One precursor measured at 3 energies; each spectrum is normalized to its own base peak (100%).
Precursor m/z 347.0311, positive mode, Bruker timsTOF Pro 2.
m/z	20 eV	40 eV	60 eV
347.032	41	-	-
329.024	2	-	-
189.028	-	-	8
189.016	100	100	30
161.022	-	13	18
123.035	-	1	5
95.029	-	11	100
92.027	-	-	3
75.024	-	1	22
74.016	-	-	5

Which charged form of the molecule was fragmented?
[M+H]+
MolecularFormula:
C13H9F3N2O4S
Annotated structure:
COC(=O)c1cnc(NC(=O)c2ccc(OC(F)(F)F)cc2)s1
